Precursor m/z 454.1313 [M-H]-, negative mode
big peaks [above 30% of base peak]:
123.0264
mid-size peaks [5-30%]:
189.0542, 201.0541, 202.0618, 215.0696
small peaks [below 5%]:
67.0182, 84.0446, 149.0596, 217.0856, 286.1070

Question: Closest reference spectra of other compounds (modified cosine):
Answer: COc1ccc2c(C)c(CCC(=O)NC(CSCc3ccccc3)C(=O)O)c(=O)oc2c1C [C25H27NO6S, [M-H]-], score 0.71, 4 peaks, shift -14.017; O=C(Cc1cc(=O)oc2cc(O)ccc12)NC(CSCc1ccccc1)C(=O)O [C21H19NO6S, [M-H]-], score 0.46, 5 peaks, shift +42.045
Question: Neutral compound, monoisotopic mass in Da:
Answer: 455.1403
Question: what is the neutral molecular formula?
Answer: C24H25NO6S
Question: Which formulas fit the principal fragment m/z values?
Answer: 215.0696 C13H11O3-, 202.0618 C12H10O3-, 201.0541 C12H9O3-, 189.0542 C11H9O3-, 123.0264 C7H7S-
Question: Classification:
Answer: Carboxylic acids and derivatives
Question: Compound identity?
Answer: EiM07-29140
Question: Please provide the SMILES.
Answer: Cc1c(CCC(=O)NC(CSCc2ccccc2)C(=O)O)c(=O)oc2c(C)c(O)ccc12
Question: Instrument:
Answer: Orbitrap ID-X
Question: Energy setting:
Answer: 60% (normalized)
